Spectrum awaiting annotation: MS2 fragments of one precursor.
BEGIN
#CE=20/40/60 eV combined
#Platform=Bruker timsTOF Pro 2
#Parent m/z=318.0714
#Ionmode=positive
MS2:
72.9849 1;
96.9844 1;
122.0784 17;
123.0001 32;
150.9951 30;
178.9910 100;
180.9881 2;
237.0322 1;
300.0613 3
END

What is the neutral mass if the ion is [M+H]+? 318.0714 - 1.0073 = 317.0641 Da.
Candidates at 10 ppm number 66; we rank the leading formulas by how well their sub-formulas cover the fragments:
C10H15F3NO5P +0.4 ppm, 100%
C12H13F2N3O3S -1.4 ppm, 100%
C14H14ClF2NO3 +3.5 ppm, 100%
Although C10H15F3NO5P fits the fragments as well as C14H14ClF2NO3 does, the formula is C14H14ClF2NO3 (+3.5 ppm, RDBE 7).
Subformula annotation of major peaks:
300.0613 C14H13ClF2NO2+, loss of water (H2O)
123.0001 C7H4Cl+, loss of C7H11F2NO3
122.0784 C5H10F2N+, loss of C9H5ClO3
Matched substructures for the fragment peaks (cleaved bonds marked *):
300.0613 *C(C)CN(CC(F)F)C(=O)c1ccc(Cl)c2occc12
122.0784 *C(C)CN(*)CC(F)F
Answer: C14H14ClF2NO3, CC(O)CN(CC(F)F)C(=O)c1ccc(Cl)c2occc12
